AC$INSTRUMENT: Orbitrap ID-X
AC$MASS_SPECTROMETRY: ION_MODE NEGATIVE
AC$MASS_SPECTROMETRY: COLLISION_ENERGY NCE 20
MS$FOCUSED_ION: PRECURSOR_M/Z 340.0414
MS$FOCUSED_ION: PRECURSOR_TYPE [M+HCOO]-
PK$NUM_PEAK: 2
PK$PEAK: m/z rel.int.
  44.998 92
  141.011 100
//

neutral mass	295.0434
formula	C14H14ClNO2S
rdbe	8
smiles	c1ccsc1C(=O)NCCOc1ccc(Cl)cc1C
